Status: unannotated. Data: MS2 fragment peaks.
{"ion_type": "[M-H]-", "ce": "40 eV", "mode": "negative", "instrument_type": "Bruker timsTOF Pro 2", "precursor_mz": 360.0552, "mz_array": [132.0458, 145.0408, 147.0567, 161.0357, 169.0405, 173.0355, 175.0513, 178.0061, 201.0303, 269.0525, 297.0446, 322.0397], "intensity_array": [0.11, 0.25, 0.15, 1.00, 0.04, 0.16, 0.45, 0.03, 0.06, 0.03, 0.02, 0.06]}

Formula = C17H13ClFN3O3
Smiles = O=C(Cn1c(=O)[nH]c(=O)c2ccccc21)NCc1ccc(Cl)cc1F
Name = N-[(4-chloro-2-fluorophenyl)methyl]-2-(2,4-dioxo-1,2,3,4-tetrahydroquinazolin-1-yl)acetamide
